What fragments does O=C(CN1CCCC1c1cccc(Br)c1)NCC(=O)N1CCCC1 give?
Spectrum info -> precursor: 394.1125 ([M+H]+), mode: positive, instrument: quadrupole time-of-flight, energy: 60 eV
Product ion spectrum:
68.0502 -> I=2 <C4H6N+>
115.0548 -> I=14 <C9H7+>
127.0546 -> I=3 <C10H7+>
128.0632 -> I=6 <C10H8+>
129.0704 -> I=50 <C10H9+>
130.0781 -> I=100 <C10H10+>
142.0783 -> I=5 <C11H10+>
168.9658 -> I=25 <C7H6Br+>
208.9971 -> I=6 <C10H10Br+>
238.0237 -> I=14 <C11H13BrN+>
Ion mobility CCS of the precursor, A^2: 184.0
